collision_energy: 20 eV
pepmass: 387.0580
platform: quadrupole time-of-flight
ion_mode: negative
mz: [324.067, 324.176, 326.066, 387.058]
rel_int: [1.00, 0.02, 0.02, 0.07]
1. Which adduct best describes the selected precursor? [M-H]-
2. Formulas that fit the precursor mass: C19H17ClN2O3S (+1.1 ppm), C11H21ClN4O5S2 (+2.8 ppm), C14H14F6N2O2S (-7.1 ppm), C22H13FN2O2S (-7.5 ppm); 212 CHNOPSFCl formulas within 10 ppm
3. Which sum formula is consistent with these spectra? C19H17ClN2O3S
4. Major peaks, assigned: 324.067 C18H14NO3S-
5. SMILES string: Cc1nc(-c2ccco2)ccc1C(=O)Nc1ccc(Cl)c(CS(C)=O)c1
